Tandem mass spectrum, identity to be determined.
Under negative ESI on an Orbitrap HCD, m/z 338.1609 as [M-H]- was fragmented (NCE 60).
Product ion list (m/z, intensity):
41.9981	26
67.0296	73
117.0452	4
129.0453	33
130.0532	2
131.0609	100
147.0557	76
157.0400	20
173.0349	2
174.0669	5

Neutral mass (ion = [M-H]-): 338.1609 + 1.0073 = 339.1682 Da.
Tolerance 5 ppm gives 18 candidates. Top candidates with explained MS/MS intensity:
C13H22ClN9 -1.5 ppm, 64%
C16H20F3N5 +3.2 ppm, 63%
C18H21N5O2 -4.0 ppm, 100%
C10H23ClFN9O -4.8 ppm, 32%
Flag: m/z 41.9981 has no C13H22ClN9-derived formula; C18H21N5O2 gives CNO-.
Consensus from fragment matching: C18H21N5O2 (-4.0 ppm error, RDBE 11).
Product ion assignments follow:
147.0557 C8H7N2O-, loss of C10H13N3O
131.0609 C8H7N2-, loss of C10H13N3O2
129.0453 C8H5N2-, loss of C10H15N3O2
67.0296 C3H3N2-, loss of C15H17N3O2
41.9981 CNO-, loss of C17H20N4O; cyanate
Observed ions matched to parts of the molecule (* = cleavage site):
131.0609 *Cc1c[nH]c2cccnc12
129.0453 *Cc1c[nH]c2cccnc12
67.0296 *n1cccn1
Confirmed: O=C(Cc1c[nH]c2cccnc12)NC1CC(Cn2cccn2)CC1O (C18H21N5O2).
